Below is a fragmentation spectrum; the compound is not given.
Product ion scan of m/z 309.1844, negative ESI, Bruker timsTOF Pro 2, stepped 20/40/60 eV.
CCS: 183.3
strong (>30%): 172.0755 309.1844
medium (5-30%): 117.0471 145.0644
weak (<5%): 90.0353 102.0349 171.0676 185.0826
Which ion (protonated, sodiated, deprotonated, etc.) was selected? [M-H]-. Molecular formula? C17H22N6. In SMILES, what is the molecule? Cc1nc(-c2cccc(NCc3cn(C)nc3C(C)C)c2)n[nH]1.
